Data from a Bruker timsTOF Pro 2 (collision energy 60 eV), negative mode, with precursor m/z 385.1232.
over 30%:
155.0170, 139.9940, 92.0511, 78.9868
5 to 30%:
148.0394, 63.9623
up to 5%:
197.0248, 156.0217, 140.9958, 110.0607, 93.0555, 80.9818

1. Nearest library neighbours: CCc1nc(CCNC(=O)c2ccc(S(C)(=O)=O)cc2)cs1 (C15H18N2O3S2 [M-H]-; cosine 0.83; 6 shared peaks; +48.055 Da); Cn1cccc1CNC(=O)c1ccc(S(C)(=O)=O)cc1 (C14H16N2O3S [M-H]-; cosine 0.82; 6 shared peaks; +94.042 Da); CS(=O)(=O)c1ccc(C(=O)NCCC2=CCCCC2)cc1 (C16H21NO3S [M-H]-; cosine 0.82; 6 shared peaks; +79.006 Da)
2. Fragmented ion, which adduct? [M-H]-
3. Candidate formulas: C12H24ClFN6O3S (+0.4 ppm), C12H21ClF6N4O (-0.9 ppm), C20H22N2O4S (+1.2 ppm); 139 CHNOPSFCl formulas within 10 ppm
4. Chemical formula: C20H22N2O4S
5. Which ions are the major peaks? 155.0170 C7H7O2S-; 139.9940 C6H4O2S-; 92.0511 C6H6N-; 78.9868 CH3O2S-; 63.9623 O2S-
6. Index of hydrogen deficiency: 11
7. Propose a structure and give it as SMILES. CS(=O)(=O)c1ccc(C(=O)N2CCCC(C(=O)Nc3ccccc3)C2)cc1
8. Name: 1-(4-methanesulfonylbenzoyl)-N-phenylpiperidine-3-carboxamide
